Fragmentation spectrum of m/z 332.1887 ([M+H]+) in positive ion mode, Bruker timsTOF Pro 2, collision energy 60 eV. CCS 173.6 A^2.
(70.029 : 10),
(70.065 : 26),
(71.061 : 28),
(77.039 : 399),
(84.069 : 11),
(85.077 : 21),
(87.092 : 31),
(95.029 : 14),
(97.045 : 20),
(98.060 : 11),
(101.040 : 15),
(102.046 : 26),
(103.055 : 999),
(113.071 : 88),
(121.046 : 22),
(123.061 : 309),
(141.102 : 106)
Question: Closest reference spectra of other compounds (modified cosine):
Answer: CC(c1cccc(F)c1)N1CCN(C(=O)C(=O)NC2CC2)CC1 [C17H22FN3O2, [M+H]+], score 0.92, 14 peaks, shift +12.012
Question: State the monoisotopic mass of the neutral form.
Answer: 331.1808
Question: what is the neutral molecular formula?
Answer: C17H22FN5O
Question: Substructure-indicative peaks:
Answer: 77.039 = phenyl
Question: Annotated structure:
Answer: CC(c1ccccc1F)N1CCN(C(=O)CCn2cncn2)CC1
Question: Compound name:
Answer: 1-{4-[1-(2-fluorophenyl)ethyl]piperazin-1-yl}-3-(1H-1,2,4-triazol-1-yl)propan-1-one
